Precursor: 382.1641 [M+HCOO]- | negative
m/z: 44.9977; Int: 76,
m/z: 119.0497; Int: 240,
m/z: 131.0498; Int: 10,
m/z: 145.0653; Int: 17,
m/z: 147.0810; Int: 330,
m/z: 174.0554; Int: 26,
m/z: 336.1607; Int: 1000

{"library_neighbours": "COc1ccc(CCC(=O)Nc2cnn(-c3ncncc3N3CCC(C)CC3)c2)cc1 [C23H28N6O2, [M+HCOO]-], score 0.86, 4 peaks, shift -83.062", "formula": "C21H23NO3", "fragments": "336.1607 C21H22NO3-, 147.0810 C10H11O-, 119.0497 C8H7O-", "neutral_losses": "CH2O2 (formic acid from the adduct) to 336.1607", "groups": "amide, phenol, methoxy, benzene ring", "smiles": "COc1cccc(C2(NC(=O)C3CCCc4c(O)cccc43)CC2)c1", "instrument": "Orbitrap ID-X", "collision_energy": "NCE 15/20/60 merged"}
